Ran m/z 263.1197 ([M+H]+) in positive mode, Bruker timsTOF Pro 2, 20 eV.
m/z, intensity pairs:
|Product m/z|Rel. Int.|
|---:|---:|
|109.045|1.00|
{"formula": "C14H15FN2O2", "rdbe": "8", "smiles": "CCCc1nc(C(=O)NCc2ccc(F)cc2)co1"}
